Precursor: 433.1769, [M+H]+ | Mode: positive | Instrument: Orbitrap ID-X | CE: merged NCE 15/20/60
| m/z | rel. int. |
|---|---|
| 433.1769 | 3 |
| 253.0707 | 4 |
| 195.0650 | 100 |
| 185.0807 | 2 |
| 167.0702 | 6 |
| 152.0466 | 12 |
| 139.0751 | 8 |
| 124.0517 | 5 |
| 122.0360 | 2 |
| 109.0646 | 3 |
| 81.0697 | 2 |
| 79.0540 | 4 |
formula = C22H25FN2O6
smiles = COc1cc(C(=O)OCC(=O)N2CCN(c3ccccc3F)CC2)cc(OC)c1OC
name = 2-[4-(2-FLUOROPHENYL)PIPERAZIN-1-YL]-2-OXOETHYL 3,4,5-TRIMETHOXYBENZOATE
